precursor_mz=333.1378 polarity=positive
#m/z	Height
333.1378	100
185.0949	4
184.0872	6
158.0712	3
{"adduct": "[M+H]+", "candidate_formulas": "C16H20N4O2S (-0.5 ppm), C15H22ClFN2O3 (+0.7 ppm), C9H23ClFN6O2P (+3.8 ppm); 32 CHNOPSFCl formulas within 5 ppm", "formula": "C16H20N4O2S", "precursor_ion": "C16H21N4O2S+", "smiles": "CN(CC1CN(c2cnc3ccccc3n2)C1)S(=O)(=O)C1CC1", "instrument": "Orbitrap ID-X", "collision_energy": "NCE 20"}
